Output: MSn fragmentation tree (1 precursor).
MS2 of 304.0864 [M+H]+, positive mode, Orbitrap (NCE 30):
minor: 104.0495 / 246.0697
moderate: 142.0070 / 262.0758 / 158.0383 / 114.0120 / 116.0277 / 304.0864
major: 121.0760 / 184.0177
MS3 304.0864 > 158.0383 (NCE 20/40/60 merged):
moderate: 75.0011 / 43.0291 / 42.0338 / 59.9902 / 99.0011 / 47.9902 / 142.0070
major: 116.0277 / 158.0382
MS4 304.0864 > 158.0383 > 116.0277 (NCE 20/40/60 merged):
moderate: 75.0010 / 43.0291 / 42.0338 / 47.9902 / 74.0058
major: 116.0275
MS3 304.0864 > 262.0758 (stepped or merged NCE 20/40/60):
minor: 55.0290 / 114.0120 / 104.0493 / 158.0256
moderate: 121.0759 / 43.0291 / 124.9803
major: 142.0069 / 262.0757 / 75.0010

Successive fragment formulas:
C13H14N5O2S+ -(C8H6N2O)-> C5H8N3OS+ -(C2H2O)-> C3H6N3S+
C13H14N5O2S+ -(C2H2O)-> C11H12N5OS+
1. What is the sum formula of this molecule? C13H13N5O2S
2. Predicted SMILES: O=C(C)Nc1nnc(CC(=O)NN=Cc2ccccc2)s1
3. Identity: N-{5-[2-(2-benzylidenehydrazino)-2-oxoethyl]-1,3,4-thiadiazol-2-yl}acetamide
